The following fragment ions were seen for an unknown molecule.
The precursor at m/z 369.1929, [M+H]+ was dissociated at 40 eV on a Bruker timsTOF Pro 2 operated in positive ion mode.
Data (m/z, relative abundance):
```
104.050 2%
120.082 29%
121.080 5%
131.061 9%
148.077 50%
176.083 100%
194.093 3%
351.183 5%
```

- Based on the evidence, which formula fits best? C20H24N4O3
- Molecular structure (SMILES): O=C(Nc1cccc(OCC2CCCO2)c1)c1ccc(N2CCCC2)nn1
